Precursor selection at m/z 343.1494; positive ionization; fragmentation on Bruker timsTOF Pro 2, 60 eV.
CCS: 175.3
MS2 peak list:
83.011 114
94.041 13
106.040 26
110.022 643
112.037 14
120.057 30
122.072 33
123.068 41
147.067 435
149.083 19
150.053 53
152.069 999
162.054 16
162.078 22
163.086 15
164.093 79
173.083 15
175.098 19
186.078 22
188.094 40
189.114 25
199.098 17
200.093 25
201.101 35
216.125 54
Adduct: [M+H]+
Formula: C14H17F3N6O
Smiles: Cc1nc(NC2CCCN(CC(F)(F)F)C2=O)c2cnn(C)c2n1
